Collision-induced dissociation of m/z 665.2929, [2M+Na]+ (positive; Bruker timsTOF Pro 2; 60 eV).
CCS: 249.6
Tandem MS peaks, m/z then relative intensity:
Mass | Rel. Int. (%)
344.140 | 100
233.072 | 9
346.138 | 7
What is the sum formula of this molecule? C16H23N3O2S
Determine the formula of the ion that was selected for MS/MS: C32H46N6NaO4S2+
Identify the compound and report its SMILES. O=C(NCC1CCC1)N1CCCN(C(=O)c2cccs2)CC1
